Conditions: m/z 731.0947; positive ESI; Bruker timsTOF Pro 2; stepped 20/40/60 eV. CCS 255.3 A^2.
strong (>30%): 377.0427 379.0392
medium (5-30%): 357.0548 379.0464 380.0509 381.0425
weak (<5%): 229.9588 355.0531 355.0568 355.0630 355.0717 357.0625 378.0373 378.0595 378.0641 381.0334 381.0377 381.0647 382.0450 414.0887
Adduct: [2M+Na]+. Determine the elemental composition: C16H16Cl2N2O3. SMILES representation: C=C(C)CN(CC)C(=O)CN1C(=O)c2cc(Cl)c(Cl)cc2C1=O.
